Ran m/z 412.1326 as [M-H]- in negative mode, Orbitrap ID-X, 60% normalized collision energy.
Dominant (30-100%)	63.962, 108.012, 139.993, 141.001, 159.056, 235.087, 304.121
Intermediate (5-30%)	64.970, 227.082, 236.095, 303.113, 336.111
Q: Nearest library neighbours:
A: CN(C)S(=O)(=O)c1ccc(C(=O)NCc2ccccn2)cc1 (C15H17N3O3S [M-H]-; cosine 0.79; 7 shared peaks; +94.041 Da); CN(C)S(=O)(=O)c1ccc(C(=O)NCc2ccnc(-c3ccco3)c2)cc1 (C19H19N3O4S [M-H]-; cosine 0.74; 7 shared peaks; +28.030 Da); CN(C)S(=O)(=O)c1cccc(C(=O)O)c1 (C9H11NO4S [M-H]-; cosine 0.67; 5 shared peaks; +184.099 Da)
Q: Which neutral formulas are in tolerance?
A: C16H24ClN7O2S (-0.5 ppm), C14H25F5NO5P (+2.0 ppm), C21H23N3O4S (-2.5 ppm), C24H25ClFNS (+4.5 ppm), C17H33ClNO2PS2 (+4.8 ppm); 86 CHNOPSFCl formulas within 5 ppm
Q: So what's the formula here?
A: C21H23N3O4S
Q: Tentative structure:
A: CN(C)S(=O)(=O)c1ccc(C(=O)Nc2ccc3c(c2)N(C(=O)C2CC2)CC3)cc1
